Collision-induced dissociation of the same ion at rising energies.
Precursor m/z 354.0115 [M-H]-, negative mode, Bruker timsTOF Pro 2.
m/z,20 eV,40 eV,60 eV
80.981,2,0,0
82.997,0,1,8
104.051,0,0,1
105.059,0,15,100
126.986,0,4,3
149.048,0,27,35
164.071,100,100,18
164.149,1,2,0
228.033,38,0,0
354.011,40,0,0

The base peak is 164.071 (C9H10NO2-) when the collision energy is low and 105.059 (C7H7N-) when it is high.
{"fragments": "228.033 C9H10NO4S-, 164.071 C9H10NO2-, 149.048 C8H7NO2-, 105.059 C7H7N-", "formula": "C14H13NO6S2", "smiles": "COC(=O)c1ccc(C)c(NS(=O)(=O)c2cc(C(=O)O)cs2)c1"}
